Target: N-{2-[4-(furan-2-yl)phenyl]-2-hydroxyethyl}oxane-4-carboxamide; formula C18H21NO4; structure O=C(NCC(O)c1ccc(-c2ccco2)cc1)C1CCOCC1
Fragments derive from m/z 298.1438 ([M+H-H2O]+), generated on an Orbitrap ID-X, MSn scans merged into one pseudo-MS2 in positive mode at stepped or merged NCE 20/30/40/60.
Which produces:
43.018 15
57.070 26
67.054 32
85.064 78
113.059 18
115.054 58
128.062 9
141.070 49
143.073 14
157.088 12
158.096 12
167.073 17
168.081 31
169.065 19
186.091 100
298.144 22
